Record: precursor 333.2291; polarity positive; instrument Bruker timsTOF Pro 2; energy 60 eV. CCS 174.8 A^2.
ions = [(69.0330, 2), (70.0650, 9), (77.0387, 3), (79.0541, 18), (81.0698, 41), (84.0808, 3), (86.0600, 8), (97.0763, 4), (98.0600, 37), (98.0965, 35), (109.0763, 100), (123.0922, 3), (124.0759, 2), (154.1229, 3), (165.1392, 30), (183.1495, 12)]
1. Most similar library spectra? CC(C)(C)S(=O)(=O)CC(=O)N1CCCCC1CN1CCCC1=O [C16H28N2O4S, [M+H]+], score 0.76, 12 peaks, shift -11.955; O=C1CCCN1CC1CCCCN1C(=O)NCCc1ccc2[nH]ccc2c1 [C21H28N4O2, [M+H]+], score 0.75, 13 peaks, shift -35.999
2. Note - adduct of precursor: [M+H]+
3. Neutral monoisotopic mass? 332.2212
4. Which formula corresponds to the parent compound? C18H28N4O2
5. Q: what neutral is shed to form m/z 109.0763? C12H20N2O2
6. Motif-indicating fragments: 70.0650 = pyrrolinium (proline/pyrrolidine immonium)
7. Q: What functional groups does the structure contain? amide; lactam; piperidine; pyrazole
8. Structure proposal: Cn1ncc(CCC(=O)N2CCCCC2CN2CCCC2=O)c1C
9. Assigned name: 1-({1-[3-(1,5-dimethyl-1H-pyrazol-4-yl)propanoyl]piperidin-2-yl}methyl)pyrrolidin-2-one
